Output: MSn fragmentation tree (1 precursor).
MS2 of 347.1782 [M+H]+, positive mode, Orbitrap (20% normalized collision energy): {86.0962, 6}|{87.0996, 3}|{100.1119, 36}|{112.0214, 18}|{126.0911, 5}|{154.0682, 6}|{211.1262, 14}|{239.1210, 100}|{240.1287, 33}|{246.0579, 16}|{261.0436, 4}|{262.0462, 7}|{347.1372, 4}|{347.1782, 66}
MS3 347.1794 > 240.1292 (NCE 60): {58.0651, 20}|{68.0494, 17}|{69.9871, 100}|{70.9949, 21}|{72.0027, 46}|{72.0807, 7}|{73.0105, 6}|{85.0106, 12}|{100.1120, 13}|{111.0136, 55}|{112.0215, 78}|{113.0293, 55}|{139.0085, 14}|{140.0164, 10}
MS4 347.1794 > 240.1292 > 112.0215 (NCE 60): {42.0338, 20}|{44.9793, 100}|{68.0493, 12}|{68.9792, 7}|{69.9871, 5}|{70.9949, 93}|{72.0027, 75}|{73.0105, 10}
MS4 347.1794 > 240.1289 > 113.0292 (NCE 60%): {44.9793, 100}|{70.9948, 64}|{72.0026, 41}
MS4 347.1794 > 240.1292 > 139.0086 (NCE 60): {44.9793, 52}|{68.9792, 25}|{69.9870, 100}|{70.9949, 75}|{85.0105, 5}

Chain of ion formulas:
C19H27N2O2S+ -(C7H7O)-> C12H20N2OS+ -(C7H14NO)-> C5H6NS+
C19H27N2O2S+ -(C7H7O)-> C12H20N2OS+ -(C7H13NO)-> C5H7NS+
C19H27N2O2S+ -(C7H7O)-> C12H20N2OS+ -(C6H15N)-> C6H5NOS+
{"formula": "C19H26N2O2S", "smiles": "CCCN(CCC)C(=O)c1sc(COc2ccc(C)cc2)nc1C"}
